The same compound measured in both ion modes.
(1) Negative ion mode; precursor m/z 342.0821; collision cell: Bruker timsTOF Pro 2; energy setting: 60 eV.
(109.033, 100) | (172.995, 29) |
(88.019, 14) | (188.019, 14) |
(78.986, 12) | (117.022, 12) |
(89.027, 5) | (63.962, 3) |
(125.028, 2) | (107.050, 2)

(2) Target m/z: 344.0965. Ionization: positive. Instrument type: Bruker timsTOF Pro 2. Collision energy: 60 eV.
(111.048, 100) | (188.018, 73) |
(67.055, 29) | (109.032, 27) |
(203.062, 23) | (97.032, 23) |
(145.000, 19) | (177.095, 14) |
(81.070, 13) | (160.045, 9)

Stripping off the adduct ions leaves 343.0894 from 342.0821 as [M-H]-, 343.0892 from 344.0965 as [M+H]+.
{"formula": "C15H18FNO5S", "fragments": "from the [M+H]+ precursor, 188.018 C7H7FNO2S+; 145.000 C5H4FNOS+; 81.070 C6H9+; 67.055 C5H7+", "smiles": "CS(=O)(=O)c1ccc(F)c(NC(=O)CC2(C(=O)O)CCCC2)c1"}
